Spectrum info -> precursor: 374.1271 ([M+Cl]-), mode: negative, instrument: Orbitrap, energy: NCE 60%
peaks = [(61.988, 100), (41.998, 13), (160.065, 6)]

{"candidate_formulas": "C9H19F2N9O3 (-0.6 ppm), C19H21N3O3 (-1.7 ppm), C19H24ClF2N (+3.4 ppm); 23 CHNOPSFCl formulas within 5 ppm", "formula": "C19H21N3O3", "diagnostic_ions": "41.998 = cyanate", "smiles": "c1ccccc1C(O)CNC(=O)Nc1ccc2c(c1)CCC(=O)N2C"}
